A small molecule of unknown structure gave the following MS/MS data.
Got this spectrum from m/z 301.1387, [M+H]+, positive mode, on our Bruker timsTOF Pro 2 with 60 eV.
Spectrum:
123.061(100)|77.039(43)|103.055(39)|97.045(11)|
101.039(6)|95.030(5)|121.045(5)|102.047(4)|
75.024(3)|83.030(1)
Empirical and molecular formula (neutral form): C14H21FN2O2S
Functional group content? tertiary amine; sulfonamide; benzene ring; pyrrolidine; aryl fluoride
Structure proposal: CCNS(=O)(=O)C1CCN(Cc2ccc(F)cc2C)C1
